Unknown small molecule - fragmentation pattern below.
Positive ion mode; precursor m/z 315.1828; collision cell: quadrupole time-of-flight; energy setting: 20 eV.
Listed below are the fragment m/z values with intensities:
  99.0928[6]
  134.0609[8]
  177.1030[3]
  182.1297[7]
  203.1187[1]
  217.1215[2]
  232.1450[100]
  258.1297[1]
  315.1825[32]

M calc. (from [M+H]+): 315.1828 - 1.0073 = 314.1755 Da
26 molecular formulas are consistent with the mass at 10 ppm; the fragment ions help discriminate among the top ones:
C14H23FN4O3 +0.3 ppm, 98%
C10H22N10S +1.8 ppm, 99%
C8H24FN8O2P +3.6 ppm, 99%
C17H22N4O2 +4.0 ppm, 99%
C10H19FN10O +8.9 ppm, 99%
Fragment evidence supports C17H22N4O2 and C10H22N10S equally; accepted formula C17H22N4O2 at +4.0 ppm with RDBE 9.
Working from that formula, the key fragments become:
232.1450 C13H18N3O+, loss of C4H5NO
182.1297 C9H16N3O+, loss of C8H7NO
177.1030 C10H13N2O+, loss of C7H10N2O
134.0609 C8H8NO+, loss of C9H15N3O
99.0928 C5H11N2+, loss of C12H12N2O2
Pretty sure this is C(=O)(Cc1ccc(C)nc1)N1CCN(Cc2cc(C)on2)CC1 - formula checks out as C17H22N4O2.
